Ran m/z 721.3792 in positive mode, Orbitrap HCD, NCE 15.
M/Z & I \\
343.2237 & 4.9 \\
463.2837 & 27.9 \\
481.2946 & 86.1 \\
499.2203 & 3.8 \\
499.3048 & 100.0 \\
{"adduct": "[M+H]+", "neutral_mass": "720.3721", "formula": "C38H56O13", "class": "Steroidal glycosides", "np_class": "Terpenoids / Triterpenoids / Cucurbitane triterpenoids", "smiles": "C(=O)(C=CC(C)(C)OC(C)=O)C(C)(O)C1C(O)CC2(C)C3CC=C4C(CC(OC5OC(CO)C(O)C(O)C5O)C(=O)C4(C)C)C3(C)C(=O)CC12C", "name": "Arvenin I", "main_family": "Cucurbitaceae"}
